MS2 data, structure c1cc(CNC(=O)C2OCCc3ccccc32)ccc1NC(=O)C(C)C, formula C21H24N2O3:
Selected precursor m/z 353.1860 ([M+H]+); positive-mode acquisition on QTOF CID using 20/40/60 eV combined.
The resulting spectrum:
77.0387 2
94.0656 3
106.0656 100
133.0655 9
164.1076 12
176.1079 44
Collision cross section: 192.1
